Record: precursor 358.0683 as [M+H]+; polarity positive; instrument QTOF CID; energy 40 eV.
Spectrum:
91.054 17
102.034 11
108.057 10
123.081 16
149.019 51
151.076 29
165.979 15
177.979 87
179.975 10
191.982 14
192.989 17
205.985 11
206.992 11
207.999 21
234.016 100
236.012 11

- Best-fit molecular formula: C17H15N3O2S2
- 2D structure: COc1cccc(OCCSc2nnc3sc4ccccc4n23)c1
- What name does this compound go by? 3-{[2-(3-methoxyphenoxy)ethyl]sulfanyl}-7-thia-2,4,5-triazatricyclo[6.4.0.0,2,6]dodeca-1(12),3,5,8,10-pentaene
